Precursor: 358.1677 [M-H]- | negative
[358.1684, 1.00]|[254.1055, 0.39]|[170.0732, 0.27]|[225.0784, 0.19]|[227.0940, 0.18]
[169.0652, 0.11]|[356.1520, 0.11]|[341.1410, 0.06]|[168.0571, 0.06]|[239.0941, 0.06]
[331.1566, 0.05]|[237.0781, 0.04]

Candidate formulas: C15H26ClF4N3 (-0.5 ppm), C21H21N5O (+1.0 ppm), C15H28F3NO3S (+2.2 ppm), C14H30FNO6S (-7.8 ppm), C9H27ClN9O2P (+10.0 ppm); 52 CHNOPSFCl formulas within 10 ppm. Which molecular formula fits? C21H21N5O. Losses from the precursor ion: H3N (ammonia) to 341.1410, CHN (hydrogen cyanide) to 331.1566. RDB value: 14. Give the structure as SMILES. NC1CN(C(=O)c2cccc(Nc3cnccn3)c2)CC1c1ccccc1. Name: N-{3-[(3S,4R)-3-amino-4-phenylpyrrolidine-1-carbonyl]phenyl}pyrazin-2-amine. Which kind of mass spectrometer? Bruker timsTOF Pro 2. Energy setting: 40 eV. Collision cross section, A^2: 202.5.
